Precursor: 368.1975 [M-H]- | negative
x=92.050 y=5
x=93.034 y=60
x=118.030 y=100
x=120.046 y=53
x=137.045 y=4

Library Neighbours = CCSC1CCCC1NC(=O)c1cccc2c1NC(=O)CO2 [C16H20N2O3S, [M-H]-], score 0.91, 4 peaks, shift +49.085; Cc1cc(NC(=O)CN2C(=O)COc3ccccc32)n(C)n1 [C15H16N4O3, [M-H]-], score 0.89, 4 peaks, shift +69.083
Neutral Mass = 369.2052
Formula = C21H27N3O3
Fragments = 120.046 C7H6NO-; 118.030 C7H4NO-; 93.034 C6H5O-
Smiles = C1CN(C)CCC12CC(NC(=O)Cc1c(C)noc1C)c1ccccc1O2
Instrument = Bruker timsTOF Pro 2
Collision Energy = 60 eV
Ccs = 204.0
